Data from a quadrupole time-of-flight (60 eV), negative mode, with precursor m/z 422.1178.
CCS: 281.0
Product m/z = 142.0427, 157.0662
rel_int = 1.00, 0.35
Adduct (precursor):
[M-H]-
How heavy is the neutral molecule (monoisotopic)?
423.1253
Provide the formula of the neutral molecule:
C22H21N3O4S
What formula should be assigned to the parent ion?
C22H20N3O4S-
Which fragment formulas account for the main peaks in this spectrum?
157.0662 C11H9O-
DBE:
14
Structure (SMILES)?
COc1ccc(S(=O)(=O)Nc2c(C)n(C)n(-c3ccccc3)c2=O)c2ccccc12
